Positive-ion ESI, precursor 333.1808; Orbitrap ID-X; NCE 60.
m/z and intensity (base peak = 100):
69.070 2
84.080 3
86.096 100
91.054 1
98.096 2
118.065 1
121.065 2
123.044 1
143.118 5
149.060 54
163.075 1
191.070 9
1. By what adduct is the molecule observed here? [M+H]+
2. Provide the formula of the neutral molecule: C18H24N2O4
3. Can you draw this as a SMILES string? O=C(CCc1ccc2c(c1)OCCO2)NCC(=O)N1CCCCC1
